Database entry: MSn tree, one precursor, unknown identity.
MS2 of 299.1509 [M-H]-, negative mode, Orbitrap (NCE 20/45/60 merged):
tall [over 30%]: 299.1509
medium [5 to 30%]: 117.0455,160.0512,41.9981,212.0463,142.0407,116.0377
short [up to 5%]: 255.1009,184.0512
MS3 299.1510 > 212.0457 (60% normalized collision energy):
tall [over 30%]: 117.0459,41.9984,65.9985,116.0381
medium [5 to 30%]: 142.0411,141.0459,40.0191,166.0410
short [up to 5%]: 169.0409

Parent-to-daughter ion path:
C16H19N4O2- -(C5H13N)-> C11H6N3O2-
formula: C16H20N4O2
smiles: CC(C)CC1C(=O)NCCN1C(=O)c1cc2cnccc2[nH]1
